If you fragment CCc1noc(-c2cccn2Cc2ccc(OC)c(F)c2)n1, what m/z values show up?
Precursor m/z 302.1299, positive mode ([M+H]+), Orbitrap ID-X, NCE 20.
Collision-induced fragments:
83.0603/0.34,139.0553/1.00,176.0819/0.78,194.0927/0.03,232.0768/0.04,302.1299/0.31
